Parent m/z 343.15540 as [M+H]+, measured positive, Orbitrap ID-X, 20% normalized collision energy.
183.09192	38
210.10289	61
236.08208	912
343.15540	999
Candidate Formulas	C21H18N4O (+0.2 ppm), C15H23ClF4N2 (-1.4 ppm), C19H23N2O2P (-4.7 ppm); 28 CHNOPSFCl formulas within 5 ppm
Formula	C21H18N4O
Smiles	O=C(NCc1ccccc1)Nc1c(-c2ccccc2)nc2ccccn12
Name	1-BENZYL-3-{2-PHENYLIMIDAZO[1,2-A]PYRIDIN-3-YL}UREA
